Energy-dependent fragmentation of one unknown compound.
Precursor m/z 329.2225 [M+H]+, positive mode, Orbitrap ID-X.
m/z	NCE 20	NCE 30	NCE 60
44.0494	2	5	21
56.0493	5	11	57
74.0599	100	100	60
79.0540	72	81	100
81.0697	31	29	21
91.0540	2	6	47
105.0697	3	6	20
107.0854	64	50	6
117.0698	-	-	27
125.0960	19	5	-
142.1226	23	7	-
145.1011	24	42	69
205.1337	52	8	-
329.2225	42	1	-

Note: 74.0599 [C3H8NO+] is the top peak at low CE, replaced by 79.0540 [C6H7+] once the energy is high.
1. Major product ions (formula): 205.1337 C12H17N2O+; 145.1011 C11H13+; 142.1226 C8H16NO+; 125.0960 C8H13O+; 117.0698 C9H9+; 107.0854 C8H11+; 105.0697 C8H9+; 91.0540 C7H7+
2. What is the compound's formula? C20H28N2O2
3. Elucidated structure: CC1(C)CC(NC(=O)NC2CCOC(C3CC3)C2)c2ccccc21
